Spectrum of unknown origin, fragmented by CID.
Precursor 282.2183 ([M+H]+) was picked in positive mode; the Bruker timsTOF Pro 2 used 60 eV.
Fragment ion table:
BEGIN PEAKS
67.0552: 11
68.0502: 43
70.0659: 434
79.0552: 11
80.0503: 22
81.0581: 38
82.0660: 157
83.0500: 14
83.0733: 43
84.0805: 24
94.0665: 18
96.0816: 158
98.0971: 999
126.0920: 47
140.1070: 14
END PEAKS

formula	C15H27N3O2
smiles	CNC(=O)CC1CCN(C(=O)C2CCCN(C)C2)CC1
